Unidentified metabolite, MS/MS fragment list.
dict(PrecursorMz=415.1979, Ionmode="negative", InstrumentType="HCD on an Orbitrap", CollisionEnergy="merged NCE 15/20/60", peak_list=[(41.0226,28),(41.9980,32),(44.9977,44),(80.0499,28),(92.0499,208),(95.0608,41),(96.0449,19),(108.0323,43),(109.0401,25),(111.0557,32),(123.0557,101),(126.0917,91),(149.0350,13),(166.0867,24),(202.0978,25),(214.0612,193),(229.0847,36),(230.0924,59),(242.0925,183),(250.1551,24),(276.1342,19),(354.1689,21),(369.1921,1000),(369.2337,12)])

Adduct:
[M+HCOO]-
Can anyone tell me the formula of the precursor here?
C21H27N4O5-
Ion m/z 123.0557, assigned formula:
C6H7N2O-
Diagnostic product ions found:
41.9980 = cyanate
Deduce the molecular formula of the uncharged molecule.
C20H26N4O3
Which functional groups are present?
amide; benzene ring; pyrazole
In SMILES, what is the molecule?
Cc1c(NC(=O)CNC(=O)C2CCCCC2)c(=O)n(-c2ccccc2)n1C
